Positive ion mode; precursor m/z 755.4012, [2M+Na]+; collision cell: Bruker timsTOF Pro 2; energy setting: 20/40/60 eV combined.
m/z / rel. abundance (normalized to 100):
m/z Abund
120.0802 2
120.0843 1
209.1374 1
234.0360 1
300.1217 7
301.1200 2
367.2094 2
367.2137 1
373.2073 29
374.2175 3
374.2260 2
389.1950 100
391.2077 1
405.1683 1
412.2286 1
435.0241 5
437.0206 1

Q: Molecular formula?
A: C21H26N4O2
Q: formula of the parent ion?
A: C42H52N8NaO4+
Q: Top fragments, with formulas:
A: 389.1950 C21H26N4NaO2+
Q: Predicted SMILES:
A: c12ccccc1CCC2(C)C(=O)N1CCCC(c2n[nH]cc2NC(C)=O)C1
Q: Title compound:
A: N-{3-[1-(1-methyl-2,3-dihydro-1H-indene-1-carbonyl)piperidin-3-yl]-1H-pyrazol-4-yl}acetamide
